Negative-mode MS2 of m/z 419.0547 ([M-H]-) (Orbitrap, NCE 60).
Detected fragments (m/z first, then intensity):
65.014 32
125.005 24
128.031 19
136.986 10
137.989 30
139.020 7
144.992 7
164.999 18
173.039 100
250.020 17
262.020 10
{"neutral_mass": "420.0623", "formula": "C19H15ClF2N4OS", "rdbe": "13", "smiles": "O=C(CSc1cc(NCc2ccc(Cl)cc2)ncn1)Nc1cc(F)ccc1F"}
